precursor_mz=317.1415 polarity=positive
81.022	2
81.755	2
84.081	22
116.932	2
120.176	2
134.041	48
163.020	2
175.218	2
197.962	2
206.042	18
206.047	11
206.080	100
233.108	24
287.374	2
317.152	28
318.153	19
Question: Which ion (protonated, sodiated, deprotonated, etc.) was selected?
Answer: [M+H]+
Question: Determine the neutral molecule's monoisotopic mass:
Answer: 316.1336
Question: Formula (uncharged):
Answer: C16H17FN4O2
Question: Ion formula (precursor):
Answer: C16H18FN4O2+
Question: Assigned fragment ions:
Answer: 233.108 C13H14FN2O+, 134.041 C8H5FN+, 84.081 C5H10N+
Question: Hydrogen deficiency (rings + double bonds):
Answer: 10
Question: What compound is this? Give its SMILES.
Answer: Cc1noc(C2C(C)OCCN2Cc2ccc(F)c(C#N)c2)n1
Question: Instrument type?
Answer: Bruker timsTOF Pro 2
Question: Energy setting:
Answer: 20/40/60 eV combined
Question: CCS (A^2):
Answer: 186.6
